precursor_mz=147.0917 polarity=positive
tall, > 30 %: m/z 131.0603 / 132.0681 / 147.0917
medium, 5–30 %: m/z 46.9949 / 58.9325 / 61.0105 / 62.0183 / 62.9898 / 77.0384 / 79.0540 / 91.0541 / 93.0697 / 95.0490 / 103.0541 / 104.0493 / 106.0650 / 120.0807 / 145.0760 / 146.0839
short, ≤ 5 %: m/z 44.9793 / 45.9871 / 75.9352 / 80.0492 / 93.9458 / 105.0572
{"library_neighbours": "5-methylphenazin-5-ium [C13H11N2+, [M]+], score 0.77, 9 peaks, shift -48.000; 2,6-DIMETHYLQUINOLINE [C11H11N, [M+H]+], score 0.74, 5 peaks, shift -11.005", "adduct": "[M+H]+", "formula": "C9H10N2", "fragments": "132.0681 C8H8N2+; 131.0603 C8H7N2+; 77.0384 C6H5+", "neutral_losses": "CH3 (a methyl radical) to 132.0681", "diagnostic_ions": "77.0384 = phenyl", "class": "Organoheterocyclic compounds / Benzimidazoles", "smiles": "Cc1cc2nc[nH]c2cc1C", "name": "5,6-Dimethylbenzimidazole", "instrument": "Orbitrap ID-X", "collision_energy": "NCE 60"}
